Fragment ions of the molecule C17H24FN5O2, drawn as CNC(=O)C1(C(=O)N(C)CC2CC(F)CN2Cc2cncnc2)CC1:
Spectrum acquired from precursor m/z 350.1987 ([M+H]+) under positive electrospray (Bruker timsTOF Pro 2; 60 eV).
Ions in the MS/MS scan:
intense [>30%]:
93.0451
moderate [5-30%]:
66.0342, 126.0553, 80.0497, 69.0340, 194.1091
faint [<5%]:
95.0609, 97.0289, 94.0657, 157.0777, 122.0710
CCS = 178.6
